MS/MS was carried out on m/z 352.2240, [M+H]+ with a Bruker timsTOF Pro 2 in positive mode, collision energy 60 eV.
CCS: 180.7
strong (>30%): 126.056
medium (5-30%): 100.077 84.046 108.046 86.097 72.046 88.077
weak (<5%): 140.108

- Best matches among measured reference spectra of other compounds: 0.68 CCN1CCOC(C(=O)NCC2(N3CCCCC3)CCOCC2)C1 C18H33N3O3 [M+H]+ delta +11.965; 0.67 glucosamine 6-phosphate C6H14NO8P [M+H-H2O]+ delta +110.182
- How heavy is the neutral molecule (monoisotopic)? 351.2158
- Formula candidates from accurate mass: C18H29N3O4 (+2.6 ppm), C11H26FN9O3 (+7.0 ppm), C14H31FN5O2P (-9.2 ppm); 26 CHNOPSFCl formulas within 10 ppm
- Formula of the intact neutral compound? C18H29N3O4
- Identify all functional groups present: amide; tertiary amine; pyridine; morpholine
- Best-matching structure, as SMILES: Cc1cc(O)cc(=O)n1CCC(=O)NCC(C(C)C)N1CCOCC1
